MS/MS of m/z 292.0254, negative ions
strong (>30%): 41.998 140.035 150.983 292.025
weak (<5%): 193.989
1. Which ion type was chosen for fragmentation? [M-H]-
2. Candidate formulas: C9H12F5NS2 (-1.6 ppm), C9H13ClN3O4P (-1.9 ppm), C11H10F3NO3S (-2.3 ppm), C7H16ClNO7S (-3.2 ppm); 26 CHNOPSFCl formulas within 5 ppm
3. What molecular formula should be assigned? C11H10F3NO3S
4. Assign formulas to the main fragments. 150.983 C5H2F3S-, 41.998 CNO-
5. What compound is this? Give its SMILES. O=C(NCC1(C(=O)O)CC1)c1cscc1C(F)(F)F
6. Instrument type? Orbitrap ID-X
7. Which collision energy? 30% (normalized)
